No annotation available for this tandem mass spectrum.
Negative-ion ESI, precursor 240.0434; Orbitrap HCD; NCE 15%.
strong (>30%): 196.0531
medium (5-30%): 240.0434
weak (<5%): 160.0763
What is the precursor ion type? [M-H]-. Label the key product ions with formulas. 196.0531 C10H11ClNO-. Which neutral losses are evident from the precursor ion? CO2 (carbon dioxide) to 196.0531. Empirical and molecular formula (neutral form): C11H12ClNO3. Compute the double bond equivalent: 6. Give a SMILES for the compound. CC(C)C(=O)Nc1ccc(Cl)c(C(=O)O)c1. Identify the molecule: 2-chloro-5-(2-methylpropanamido)benzoic acid.
